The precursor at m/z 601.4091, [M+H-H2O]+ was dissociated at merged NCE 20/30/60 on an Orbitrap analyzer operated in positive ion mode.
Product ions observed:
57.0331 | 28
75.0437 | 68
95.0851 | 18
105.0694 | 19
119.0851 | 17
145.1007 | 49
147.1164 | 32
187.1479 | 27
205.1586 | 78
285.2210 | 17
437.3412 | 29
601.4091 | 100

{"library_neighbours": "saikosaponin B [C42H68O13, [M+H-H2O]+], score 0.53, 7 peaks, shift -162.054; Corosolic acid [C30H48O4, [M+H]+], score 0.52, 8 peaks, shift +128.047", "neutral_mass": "618.4132", "formula": "C36H58O8", "fragments": "205.1586 C14H21O+, 145.1007 C11H13+, 75.0437 C3H7O2+", "np_class": "Terpenoids > Triterpenoids > Oleanane triterpenoids", "groups": "alcohol; glycoside", "smiles": "CC1OC(OC2CCC3(C)C(CCC4(C)C3C=CC35OCC6(CCC(C)(C)CC63)C(O)CC45C)C2(C)CO)C(O)C(O)C1O"}
